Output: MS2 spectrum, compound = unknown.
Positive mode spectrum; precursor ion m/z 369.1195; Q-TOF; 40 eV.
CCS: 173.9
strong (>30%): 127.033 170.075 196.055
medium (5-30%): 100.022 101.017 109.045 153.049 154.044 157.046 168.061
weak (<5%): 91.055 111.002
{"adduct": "[M+H]+", "formula": "C16H18F2N4O2S", "smiles": "O=C(NCc1ccccc1OC(F)F)N1CCN(c2nccs2)CC1"}
